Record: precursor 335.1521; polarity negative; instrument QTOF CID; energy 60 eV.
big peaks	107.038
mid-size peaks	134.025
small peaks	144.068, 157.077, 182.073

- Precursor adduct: [M-H]-
- Deduce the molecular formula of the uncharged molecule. C19H20N4O2
- Deduce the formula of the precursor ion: C19H19N4O2-
- Please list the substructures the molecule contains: amide; methoxy; aniline nitrogen; benzene ring; pyrazole
- SMILES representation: COc1ccccc1NC(=O)CNc1cc(-n2cccn2)ccc1C
